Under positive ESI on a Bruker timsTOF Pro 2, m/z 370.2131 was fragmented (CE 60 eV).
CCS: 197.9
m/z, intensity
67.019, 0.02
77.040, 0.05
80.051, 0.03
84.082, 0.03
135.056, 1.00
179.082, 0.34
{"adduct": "[M+H]+", "formula": "C21H27N3O3", "smiles": "Cc1ccc(OC2CCN(C(=O)c3n[nH]c4c3CC(C)OC4C)CC2)cc1", "name": "rac-1-[(5R,7S)-5,7-dimethyl-1H,4H,5H,7H-pyrano[3,4-c]pyrazole-3-carbonyl]-4-(4-methylphenoxy)piperidine"}
